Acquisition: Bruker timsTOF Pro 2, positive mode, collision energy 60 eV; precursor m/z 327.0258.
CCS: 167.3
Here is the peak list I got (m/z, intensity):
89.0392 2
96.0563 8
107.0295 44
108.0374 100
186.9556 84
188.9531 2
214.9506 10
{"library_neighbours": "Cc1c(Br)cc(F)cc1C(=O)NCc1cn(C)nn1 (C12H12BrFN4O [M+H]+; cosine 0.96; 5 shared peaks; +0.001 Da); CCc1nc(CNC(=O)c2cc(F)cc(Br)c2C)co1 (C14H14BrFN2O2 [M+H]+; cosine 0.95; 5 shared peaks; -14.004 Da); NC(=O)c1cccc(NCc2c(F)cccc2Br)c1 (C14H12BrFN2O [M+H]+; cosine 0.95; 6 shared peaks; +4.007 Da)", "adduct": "[M+H]+", "formula": "C12H12BrFN4O", "smiles": "Cc1c(Br)cc(F)cc1C(=O)NC(C)c1nc[nH]n1", "name": "3-bromo-5-fluoro-2-methyl-N-[1-(1H-1,2,4-triazol-3-yl)ethyl]benzamide"}
